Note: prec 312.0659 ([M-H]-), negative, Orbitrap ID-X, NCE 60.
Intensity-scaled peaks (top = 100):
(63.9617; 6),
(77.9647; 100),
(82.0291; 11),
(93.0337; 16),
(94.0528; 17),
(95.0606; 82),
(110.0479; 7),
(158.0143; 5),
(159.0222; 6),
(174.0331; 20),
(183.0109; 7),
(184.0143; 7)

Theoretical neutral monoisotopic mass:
313.0732
Which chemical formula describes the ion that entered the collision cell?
C12H14N3O5S-
What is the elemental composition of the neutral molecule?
C12H15N3O5S
Anyone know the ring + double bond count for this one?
7
Please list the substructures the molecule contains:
carboxylic acid, sulfonamide, furan, pyrazole
Enter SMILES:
Cc1n[nH]c(C)c1S(=O)(=O)NCc1cc(C(=O)O)c(C)o1
